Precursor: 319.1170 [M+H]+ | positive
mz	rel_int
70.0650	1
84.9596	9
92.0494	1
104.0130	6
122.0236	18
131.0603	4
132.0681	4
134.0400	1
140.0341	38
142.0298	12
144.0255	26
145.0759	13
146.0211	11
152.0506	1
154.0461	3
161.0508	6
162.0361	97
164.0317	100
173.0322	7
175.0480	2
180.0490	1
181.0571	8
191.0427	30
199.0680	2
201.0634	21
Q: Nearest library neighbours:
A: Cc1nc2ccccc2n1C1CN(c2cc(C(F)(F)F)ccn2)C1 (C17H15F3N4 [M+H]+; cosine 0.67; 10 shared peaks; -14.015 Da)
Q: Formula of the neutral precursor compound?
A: C16H13F3N4
Q: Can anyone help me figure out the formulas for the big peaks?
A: 201.0634 C9H8F3N2+, 181.0571 C9H7F2N2+, 173.0322 C7H4F3N2+, 146.0211 C6H3F3N+, 145.0759 C9H9N2+
Q: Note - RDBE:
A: 11
Q: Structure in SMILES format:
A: c1ccc2ncn(C3CN(c4cccc(C(F)(F)F)n4)C3)c2c1
Q: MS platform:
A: Orbitrap ID-X
Q: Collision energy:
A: NCE 60%
